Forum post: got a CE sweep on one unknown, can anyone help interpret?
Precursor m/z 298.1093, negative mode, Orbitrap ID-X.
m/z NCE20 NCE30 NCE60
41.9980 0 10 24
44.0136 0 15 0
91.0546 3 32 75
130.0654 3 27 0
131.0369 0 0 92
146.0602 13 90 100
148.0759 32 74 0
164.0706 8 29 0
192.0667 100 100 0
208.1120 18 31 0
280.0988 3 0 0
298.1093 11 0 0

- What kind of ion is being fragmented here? [M+HCOO]-
- Neutral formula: C16H15NO2
- Predicted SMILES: O=C1CNC(c2ccccc2)C(c2ccccc2)O1
